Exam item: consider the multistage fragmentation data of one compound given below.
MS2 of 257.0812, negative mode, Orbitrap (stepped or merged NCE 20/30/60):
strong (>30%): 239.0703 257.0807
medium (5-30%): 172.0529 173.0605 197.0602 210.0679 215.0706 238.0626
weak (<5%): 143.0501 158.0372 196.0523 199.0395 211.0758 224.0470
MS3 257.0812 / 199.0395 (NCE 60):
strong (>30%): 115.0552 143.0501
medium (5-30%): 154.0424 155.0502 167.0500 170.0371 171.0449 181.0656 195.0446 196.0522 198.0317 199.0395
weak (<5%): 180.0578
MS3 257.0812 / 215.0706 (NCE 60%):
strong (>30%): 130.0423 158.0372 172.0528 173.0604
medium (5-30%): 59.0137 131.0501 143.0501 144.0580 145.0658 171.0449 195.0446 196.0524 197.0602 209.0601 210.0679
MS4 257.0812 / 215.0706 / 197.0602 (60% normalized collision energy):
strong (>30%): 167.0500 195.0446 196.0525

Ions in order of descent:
C15H13O4-, minus C3H6O gives C12H7O3-
C15H13O4-, minus C2H2O gives C13H11O3-, minus H2O gives C13H9O2-
{"adduct": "[M-H]-", "formula": "C15H14O4", "class": "Naphthols and derivatives", "name": "Beijinchrome D", "smiles": "CC(=O)c1c(O)cc2cccc3c2c1CC(C)(O)O3", "reported_from": "Nocardia beijingensis"}
